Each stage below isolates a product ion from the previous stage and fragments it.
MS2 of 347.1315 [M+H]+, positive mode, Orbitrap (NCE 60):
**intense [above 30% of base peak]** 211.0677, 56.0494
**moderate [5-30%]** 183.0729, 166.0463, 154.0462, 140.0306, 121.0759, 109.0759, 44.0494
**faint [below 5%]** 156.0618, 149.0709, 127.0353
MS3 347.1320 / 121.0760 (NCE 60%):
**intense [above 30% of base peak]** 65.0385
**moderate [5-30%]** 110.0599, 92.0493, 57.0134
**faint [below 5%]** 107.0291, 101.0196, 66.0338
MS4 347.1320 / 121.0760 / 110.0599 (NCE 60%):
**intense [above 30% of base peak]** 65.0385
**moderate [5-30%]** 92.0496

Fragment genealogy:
C17H17F2N4O2+, minus C10H8F2N2O2 gives C7H9N2+
So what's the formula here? C17H16F2N4O2
Structural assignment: Cc1ccnc(NC(=O)CN2CCN(c3ccc(F)c(F)c3)C2=O)c1
